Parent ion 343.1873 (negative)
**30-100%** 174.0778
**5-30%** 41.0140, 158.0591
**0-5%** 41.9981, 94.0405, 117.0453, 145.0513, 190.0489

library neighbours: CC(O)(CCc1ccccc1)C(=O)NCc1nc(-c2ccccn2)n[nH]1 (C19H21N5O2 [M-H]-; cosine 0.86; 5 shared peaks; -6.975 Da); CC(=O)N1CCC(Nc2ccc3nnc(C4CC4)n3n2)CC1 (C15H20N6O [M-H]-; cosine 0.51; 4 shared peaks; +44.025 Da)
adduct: [M-H]-
neutral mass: 344.1961
candidate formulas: C12H24F4N6O (-0.6 ppm), C11H29ClN6O4 (+2.0 ppm), C17H26F6 (+2.1 ppm), C17H24N6O2 (-4.4 ppm), C16H31ClF2O3 (+4.6 ppm); 19 CHNOPSFCl formulas within 5 ppm
formula: C17H24N6O2
fragments: 190.0489 C8H6N4O2-; 174.0778 C8H8N5-; 158.0591 C8H6N4-; 41.0140 CHN2-
smiles: C1(CCOC)(NC(=O)NCc2nc(-c3ccccn3)n[nH]2)CCCC1
instrument: Orbitrap ID-X
collision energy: NCE 60
